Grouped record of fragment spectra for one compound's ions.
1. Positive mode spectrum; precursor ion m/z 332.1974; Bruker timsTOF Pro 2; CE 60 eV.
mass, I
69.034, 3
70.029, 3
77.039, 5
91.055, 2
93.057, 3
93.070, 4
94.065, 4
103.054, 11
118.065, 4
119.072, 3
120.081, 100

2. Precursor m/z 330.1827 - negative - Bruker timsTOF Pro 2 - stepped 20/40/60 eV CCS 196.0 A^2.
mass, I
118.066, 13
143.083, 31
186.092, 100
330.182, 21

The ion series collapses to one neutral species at 331.1901 from 332.1974 as [M+H]+; 331.1900 from 330.1827 as [M-H]-.
Q: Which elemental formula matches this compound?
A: C18H25N3O3
Q: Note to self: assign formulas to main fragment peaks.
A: from the [M-H]- precursor, 186.092 C12H12NO-; 143.083 C6H11N2O2-; 118.066 C8H8N-
Q: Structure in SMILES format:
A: CC(NC(=O)N1CCOCC1C)c1ccc(NC(=O)C2CC2)cc1
